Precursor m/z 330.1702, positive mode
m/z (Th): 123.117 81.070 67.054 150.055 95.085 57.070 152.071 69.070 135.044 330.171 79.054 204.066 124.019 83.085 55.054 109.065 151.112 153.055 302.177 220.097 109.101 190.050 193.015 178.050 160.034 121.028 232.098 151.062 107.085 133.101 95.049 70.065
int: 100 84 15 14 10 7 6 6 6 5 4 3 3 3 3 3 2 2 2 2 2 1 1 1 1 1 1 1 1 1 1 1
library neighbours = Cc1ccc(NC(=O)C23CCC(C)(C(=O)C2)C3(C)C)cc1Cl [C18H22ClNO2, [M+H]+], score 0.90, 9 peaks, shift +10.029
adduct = [M+H]+
neutral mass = 329.1627
candidate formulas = C19H23NO4 (+0.7 ppm), C12H29ClN3O3P (-1.8 ppm), C13H24N5O3P (+3.8 ppm), C9H24FN7O3S (-4.9 ppm); 18 CHNOPSFCl formulas within 5 ppm
formula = C19H23NO4
class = Prenol lipids
smiles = CC12CCC(C(=O)Nc3ccc4c(c3)OCCO4)(CC1=O)C2(C)C
name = N-(2,3-DIHYDRO-1,4-BENZODIOXIN-6-YL)-4,7,7-TRIMETHYL-3-OXOBICYCLO[2.2.1]HEPTANE-1-CARBOXAMIDE
instrument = Orbitrap ID-X
collision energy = 60% (normalized)
